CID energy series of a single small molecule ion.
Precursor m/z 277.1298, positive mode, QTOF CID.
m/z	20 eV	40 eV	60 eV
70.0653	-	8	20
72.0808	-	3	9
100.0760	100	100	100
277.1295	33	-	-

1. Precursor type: [M+H]+
2. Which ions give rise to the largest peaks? 100.0760 C5H10NO+; 70.0653 C4H8N+
3. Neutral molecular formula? C13H16N4O3
4. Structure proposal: O=C(CN1CCOCC1)Nc1ccc2[nH]c(=O)[nH]c2c1
5. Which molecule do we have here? 2-(morpholin-4-yl)-N-(2-oxo-2,3-dihydro-1H-1,3-benzodiazol-5-yl)acetamide
